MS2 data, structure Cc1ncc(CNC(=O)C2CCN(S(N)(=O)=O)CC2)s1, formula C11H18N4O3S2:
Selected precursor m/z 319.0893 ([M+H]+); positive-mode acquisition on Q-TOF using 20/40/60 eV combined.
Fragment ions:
peak_list <- data.frame(mz = c(240.117, 112.022, 319.090, 112.076, 129.049, 84.082, 100.022, 70.996, 163.054, 191.049, 82.066, 94.066),
  intensity = c(100, 88, 26, 20, 14, 12, 10, 9, 9, 5, 2, 2),
  ion = c("C11H18N3OS+", "C5H6NS+", "C11H19N4O3S2+", "C6H10NO+", "C5H9N2S+", "C5H10N+", "C4H6NS+", NA, "C5H11N2O2S+", "C6H11N2O3S+", "C5H8N+", "C6H8N+"))
CCS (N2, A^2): 160.8
